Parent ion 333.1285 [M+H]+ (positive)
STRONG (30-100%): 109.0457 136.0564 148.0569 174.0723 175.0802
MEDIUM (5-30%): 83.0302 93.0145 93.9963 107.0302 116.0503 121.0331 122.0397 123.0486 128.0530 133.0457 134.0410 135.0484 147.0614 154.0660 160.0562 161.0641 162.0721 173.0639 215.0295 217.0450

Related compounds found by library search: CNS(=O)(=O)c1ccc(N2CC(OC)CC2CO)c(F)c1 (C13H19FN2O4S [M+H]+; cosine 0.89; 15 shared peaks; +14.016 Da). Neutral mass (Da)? 332.1206. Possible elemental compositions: C14H21FN2O4S (+1.9 ppm), C11H26Cl2N4OS (+2.4 ppm), C15H22FO5P (+7.0 ppm); 73 CHNOPSFCl formulas within 10 ppm. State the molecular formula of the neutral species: C14H21FN2O4S. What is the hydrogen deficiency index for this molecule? 5. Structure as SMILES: CNS(=O)(=O)c1ccc(N2CC(OC)CC2COC)c(F)c1. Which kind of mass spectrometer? Bruker timsTOF Pro 2. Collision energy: 60 eV. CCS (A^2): 175.4.
